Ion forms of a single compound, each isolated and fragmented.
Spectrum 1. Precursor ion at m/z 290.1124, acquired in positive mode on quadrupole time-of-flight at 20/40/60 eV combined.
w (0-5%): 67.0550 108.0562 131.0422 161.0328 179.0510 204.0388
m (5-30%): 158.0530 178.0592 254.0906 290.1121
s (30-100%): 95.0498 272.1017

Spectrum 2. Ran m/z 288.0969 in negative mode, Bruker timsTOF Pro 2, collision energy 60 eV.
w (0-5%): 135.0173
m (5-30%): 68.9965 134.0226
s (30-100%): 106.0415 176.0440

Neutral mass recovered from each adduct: 289.1051 from 290.1124 as [M+H]+, 289.1042 from 288.0969 as [M-H]-.
formula: C12H14F3N3O2
fragments: from the [M-H]- precursor, 176.0440 C6H5F3N3-, 106.0415 C5H4N3-, 68.9965 CF3-
smiles: Cc1cc(C(F)(F)F)nc(NC2CCCC2C(=O)O)n1
name: rac-(1R,2S)-2-{[4-methyl-6-(trifluoromethyl)pyrimidin-2-yl]amino}cyclopentane-1-carboxylic acid
